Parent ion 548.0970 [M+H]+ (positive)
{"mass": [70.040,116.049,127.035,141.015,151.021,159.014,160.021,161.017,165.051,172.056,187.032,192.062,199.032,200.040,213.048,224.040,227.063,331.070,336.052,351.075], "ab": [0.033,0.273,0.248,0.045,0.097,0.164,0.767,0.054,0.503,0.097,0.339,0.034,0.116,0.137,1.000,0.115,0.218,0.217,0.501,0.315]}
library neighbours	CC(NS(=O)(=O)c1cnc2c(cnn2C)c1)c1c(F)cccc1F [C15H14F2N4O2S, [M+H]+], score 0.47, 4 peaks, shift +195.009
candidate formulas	C23H20F2N5O5PS (+1.2 ppm), C27H13F4N5O4 (-1.2 ppm), C20H26Cl2F3N3O5S (-4.6 ppm); 330 CHNOPSFCl formulas within 5 ppm
formula	C23H20F2N5O5PS
class	Benzene and substituted derivatives / Phenylpropanes
smiles	CC(c1nc(-c2ccc(C#N)cc2)cs1)C(Cn1cncn1)(OCOP(=O)(O)O)c1ccc(F)cc1F
name	Fosravuconazole
instrument	Orbitrap ID-X
collision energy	60% (normalized)
